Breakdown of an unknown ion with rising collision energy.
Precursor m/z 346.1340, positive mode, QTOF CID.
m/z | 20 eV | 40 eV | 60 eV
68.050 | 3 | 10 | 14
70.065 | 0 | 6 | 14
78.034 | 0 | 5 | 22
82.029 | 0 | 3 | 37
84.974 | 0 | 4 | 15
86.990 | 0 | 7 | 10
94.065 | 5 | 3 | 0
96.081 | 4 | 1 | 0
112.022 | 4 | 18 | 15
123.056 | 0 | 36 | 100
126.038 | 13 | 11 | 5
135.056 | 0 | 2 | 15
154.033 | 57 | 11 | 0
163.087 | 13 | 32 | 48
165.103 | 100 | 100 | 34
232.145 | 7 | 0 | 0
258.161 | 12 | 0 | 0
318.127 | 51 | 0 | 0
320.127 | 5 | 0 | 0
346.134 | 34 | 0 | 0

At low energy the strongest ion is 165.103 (C9H13N2O+), but at high energy 123.056 (C6H7N2O+) outgrows it.
1. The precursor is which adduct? [M+H]+
2. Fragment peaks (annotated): 165.103 C9H13N2O+; 163.087 C9H11N2O+; 135.056 C7H7N2O+; 123.056 C6H7N2O+; 82.029 C4H4NO+; 78.034 C5H4N+; 70.065 C4H8N+; 68.050 C4H6N+
3. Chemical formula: C16H19N5O2S
4. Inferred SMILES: O=C(c1cnns1)N1CCC(Oc2cccnc2N2CCCC2)C1
5. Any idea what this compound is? 2-(pyrrolidin-1-yl)-3-{[1-(1,2,3-thiadiazole-5-carbonyl)pyrrolidin-3-yl]oxy}pyridine
